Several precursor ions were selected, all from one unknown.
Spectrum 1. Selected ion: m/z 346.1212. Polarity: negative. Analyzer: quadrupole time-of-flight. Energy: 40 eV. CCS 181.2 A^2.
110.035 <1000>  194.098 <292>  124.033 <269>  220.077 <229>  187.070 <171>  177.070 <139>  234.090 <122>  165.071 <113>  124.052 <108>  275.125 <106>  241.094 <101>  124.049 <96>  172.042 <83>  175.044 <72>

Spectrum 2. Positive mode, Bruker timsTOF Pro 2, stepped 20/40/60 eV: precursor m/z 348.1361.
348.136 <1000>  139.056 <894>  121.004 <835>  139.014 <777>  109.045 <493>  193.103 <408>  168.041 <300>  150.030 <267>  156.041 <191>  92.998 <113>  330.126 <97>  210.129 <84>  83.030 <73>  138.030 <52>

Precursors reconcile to 347.1285 from 346.1212 as [M-H]-, 347.1288 from 348.1361 as [M+H]+.
Anyone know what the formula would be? C17H18FN3O4
Fragment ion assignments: from the [M-H]- precursor, 175.044 C10H6FNO-; 110.035 C4H4N3O-
Write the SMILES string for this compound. COc1c(F)cccc1CC1CCCN1C(=O)c1cc(C(=O)O)[nH]n1
